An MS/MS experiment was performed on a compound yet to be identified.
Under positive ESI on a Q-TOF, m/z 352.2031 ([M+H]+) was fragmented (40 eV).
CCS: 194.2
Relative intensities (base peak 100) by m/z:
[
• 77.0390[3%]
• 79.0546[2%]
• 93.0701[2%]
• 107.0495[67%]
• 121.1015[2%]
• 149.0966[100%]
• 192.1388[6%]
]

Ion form [M+H]+; neutral M computed as 352.2031 - 1.0073 = 351.1958.
Accurate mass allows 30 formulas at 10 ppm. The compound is C21H25N3O2 (+3.3 ppm, 11 rings plus double bonds).
Fragment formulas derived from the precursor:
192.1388 C12H18NO+, loss of C9H8N2O
149.0966 C10H13O+, loss of C11H13N3O
107.0495 C7H7O+, loss of C14H19N3O
With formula C21H25N3O2, the structure that explains the spectrum is Cc1ccc(-c2noc(CN(C)Cc3cccc(OC(C)C)c3)n2)cc1.
